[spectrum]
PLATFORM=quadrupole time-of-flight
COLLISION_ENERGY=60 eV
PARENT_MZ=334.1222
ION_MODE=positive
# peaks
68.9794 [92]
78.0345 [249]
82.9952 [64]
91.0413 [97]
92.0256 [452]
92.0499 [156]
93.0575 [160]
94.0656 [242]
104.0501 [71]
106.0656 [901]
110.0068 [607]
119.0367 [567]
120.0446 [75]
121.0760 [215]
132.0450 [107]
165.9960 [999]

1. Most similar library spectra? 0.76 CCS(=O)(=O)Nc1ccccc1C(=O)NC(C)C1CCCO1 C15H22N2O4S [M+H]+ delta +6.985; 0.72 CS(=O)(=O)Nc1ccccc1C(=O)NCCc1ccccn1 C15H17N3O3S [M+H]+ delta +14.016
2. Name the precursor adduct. [M+H]+
3. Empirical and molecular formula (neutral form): C16H19N3O3S
4. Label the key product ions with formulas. 165.9960 C7H4NO2S+, 119.0367 C7H5NO+, 110.0068 C5H4NS+, 106.0656 C7H8N+, 78.0345 C5H4N+
5. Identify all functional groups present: amide; aniline nitrogen; sulfonamide; benzene ring; pyridine
6. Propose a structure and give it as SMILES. CCS(=O)(=O)Nc1ccccc1C(=O)NCCc1ccccn1
